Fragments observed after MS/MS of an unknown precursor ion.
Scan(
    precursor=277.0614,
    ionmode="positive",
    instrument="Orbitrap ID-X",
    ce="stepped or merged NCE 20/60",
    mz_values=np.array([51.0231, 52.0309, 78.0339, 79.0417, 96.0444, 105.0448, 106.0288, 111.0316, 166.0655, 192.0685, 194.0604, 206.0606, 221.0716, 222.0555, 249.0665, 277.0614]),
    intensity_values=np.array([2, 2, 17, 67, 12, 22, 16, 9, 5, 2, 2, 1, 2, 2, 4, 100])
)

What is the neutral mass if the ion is [M+H]+? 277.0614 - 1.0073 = 276.0541 Da.
Mass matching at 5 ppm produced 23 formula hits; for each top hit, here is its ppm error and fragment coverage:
C9H14ClN4O2P -0.6 ppm, 96%
C8H10ClFN6O2 +1.2 ppm, 99%
C7H10FN6O3P +1.9 ppm, 100%
C16H8N2O3 +2.3 ppm, 100%
Fragment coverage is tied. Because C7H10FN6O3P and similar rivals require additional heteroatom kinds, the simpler C16H8N2O3 is chosen (+2.3 ppm; RDBE 14).
Fragments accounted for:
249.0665 C15H9N2O2+, loss of carbon monoxide (CO)
79.0417 C5H5N+, loss of C11H4NO3
78.0339 C5H4N+, loss of C11H5NO3
What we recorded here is SJB3-019A, with formula C16H8N2O3 and SMILES O=C1c2ccccc2C(=O)c2oc(-c3cccnc3)nc21.
